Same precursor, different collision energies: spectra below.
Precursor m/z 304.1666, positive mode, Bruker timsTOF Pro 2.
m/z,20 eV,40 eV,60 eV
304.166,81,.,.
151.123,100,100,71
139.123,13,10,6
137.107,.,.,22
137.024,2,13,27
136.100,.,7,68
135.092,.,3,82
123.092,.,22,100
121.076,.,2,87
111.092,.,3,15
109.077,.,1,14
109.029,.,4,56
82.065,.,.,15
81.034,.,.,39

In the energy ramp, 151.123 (C9H15N2+) starts as the base peak and 123.092 (C7H11N2+) ends as it.
{"adduct": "[M+H]+", "fragments": "151.123 C9H15N2+, 139.123 C8H15N2+, 137.107 C8H13N2+, 137.024 C7H5O3+, 136.100 C8H12N2+, 135.092 C8H11N2+, 123.092 C7H11N2+, 121.076 C7H9N2+", "formula": "C16H21N3O3", "smiles": "CCc1nn(C)c(CC)c1CNC(=O)c1cc(O)cc(O)c1", "name": "N-[(3,5-diethyl-1-methyl-1H-pyrazol-4-yl)methyl]-3,5-dihydroxybenzamide"}
